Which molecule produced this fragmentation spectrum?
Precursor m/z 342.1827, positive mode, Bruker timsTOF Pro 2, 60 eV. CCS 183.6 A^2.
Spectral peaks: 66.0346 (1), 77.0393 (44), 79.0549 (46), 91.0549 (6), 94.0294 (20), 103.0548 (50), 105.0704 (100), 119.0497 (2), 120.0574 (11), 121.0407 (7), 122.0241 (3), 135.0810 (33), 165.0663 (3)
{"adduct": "[M+H]+", "formula": "C19H23N3O3", "name": "6-{4-[1-(2-methoxyphenyl)ethyl]piperazine-1-carbonyl}-1,2-dihydropyridin-2-one", "smiles": "COc1ccccc1C(C)N1CCN(C(=O)c2cccc(=O)[nH]2)CC1"}
